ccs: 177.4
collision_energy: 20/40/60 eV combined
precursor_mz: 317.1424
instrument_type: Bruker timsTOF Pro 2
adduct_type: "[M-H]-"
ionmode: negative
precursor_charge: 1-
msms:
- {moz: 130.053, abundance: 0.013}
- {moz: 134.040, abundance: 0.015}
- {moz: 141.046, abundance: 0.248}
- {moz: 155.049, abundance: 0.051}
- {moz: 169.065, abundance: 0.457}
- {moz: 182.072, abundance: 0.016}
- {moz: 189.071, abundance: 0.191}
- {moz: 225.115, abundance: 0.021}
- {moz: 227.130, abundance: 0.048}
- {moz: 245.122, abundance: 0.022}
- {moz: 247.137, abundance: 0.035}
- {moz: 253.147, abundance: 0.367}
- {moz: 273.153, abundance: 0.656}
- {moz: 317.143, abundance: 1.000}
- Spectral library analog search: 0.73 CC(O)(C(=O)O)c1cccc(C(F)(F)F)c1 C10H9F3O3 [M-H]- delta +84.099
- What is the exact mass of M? 318.1492
- What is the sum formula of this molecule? C16H19FN4O2
- Key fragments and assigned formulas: 273.153 C15H18FN4-, 247.137 C13H16FN4-, 227.130 C13H15N4-, 141.046 C9H5N2-
- Can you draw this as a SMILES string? CCC(C(=O)O)N1CCn2c(Cc3ccccc3F)nnc2C1
- What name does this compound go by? 2-{3-[(2-fluorophenyl)methyl]-5H,6H,7H,8H-[1,2,4]triazolo[4,3-a]pyrazin-7-yl}butanoic acid
